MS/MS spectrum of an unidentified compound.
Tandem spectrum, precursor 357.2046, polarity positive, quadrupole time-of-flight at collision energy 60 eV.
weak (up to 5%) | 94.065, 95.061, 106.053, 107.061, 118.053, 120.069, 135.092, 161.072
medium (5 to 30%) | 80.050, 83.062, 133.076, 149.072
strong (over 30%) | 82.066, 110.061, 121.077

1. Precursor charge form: [M+H]+
2. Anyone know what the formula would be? C18H24N6O2
3. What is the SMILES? Cc1nc(C)c(C(=O)NCC2CC(=O)N(C)C2c2nccn2C)nc1C
